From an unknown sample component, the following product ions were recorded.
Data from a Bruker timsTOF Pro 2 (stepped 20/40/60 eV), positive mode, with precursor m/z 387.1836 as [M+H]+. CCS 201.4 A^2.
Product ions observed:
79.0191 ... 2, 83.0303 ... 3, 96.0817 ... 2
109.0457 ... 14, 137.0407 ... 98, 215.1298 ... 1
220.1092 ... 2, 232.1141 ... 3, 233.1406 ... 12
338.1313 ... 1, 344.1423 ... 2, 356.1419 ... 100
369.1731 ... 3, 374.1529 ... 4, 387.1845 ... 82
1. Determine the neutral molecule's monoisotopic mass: 386.1754
2. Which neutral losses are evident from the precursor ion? CH5N (methylamine) to 356.1419
3. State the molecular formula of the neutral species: C20H23FN4O3
4. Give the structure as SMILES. CNC(=O)c1cc2n(n1)CC1(CCN(C(=O)c3cc(C)ccc3F)CC1)OC2
